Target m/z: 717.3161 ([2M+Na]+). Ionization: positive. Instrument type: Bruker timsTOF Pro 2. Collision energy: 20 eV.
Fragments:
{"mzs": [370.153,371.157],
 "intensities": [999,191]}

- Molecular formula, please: C21H21N3O2
- Formula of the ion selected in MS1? C42H42N6NaO4+
